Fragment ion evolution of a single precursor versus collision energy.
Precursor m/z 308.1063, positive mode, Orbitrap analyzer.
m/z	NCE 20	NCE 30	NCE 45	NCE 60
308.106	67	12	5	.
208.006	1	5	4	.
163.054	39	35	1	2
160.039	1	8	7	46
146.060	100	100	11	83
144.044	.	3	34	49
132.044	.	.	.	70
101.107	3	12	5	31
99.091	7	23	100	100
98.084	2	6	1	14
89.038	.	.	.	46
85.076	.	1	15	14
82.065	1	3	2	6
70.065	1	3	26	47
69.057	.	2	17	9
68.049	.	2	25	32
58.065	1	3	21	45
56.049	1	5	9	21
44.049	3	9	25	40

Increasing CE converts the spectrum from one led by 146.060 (C9H8NO+) to one led by 99.091 (C5H11N2+).
Ion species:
[M+H]+
Assigned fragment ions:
163.054 C5H11N2O2S+; 146.060 C9H8NO+; 144.044 C9H6NO+; 101.107 C5H13N2+; 99.091 C5H11N2+; 98.084 C5H10N2+; 85.076 C4H9N2+; 70.065 C4H8N+
From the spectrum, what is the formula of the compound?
C14H17N3O3S
Assign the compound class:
Isoquinolones and derivatives
Structure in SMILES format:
O=S(=O)(c1cccc2c(=O)[nH]ccc12)N1CCCNCC1
Name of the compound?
Hydroxyfasudil
